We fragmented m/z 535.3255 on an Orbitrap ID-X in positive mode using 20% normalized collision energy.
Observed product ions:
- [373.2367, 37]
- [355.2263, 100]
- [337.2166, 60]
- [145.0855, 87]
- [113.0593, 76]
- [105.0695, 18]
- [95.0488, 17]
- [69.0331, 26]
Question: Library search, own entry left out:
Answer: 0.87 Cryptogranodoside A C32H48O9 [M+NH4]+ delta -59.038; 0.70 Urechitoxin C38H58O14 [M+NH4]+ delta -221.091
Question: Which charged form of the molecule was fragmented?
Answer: [M+H]+
Question: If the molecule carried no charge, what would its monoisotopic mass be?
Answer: 534.3193
Question: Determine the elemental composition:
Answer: C30H46O8
Question: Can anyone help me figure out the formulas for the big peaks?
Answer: 355.2263 C23H31O3+, 145.0855 C7H13O3+, 113.0593 C6H9O2+
Question: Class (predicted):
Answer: Lipids and lipid-like molecules > Steroids and steroid derivatives
Question: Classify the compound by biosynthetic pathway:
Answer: Terpenoids > Steroids
Question: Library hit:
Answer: Periplocymarin
Question: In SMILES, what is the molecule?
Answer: COC1CC(OC2CCC3(C)C4CCC5(C)C(C6=CC(=O)OC6)CCC5(O)C4CCC3(O)C2)OC(C)C1O
Question: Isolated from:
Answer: Periploca sepium, Strophanthus kombe, Strophanthus eminii and 3 more
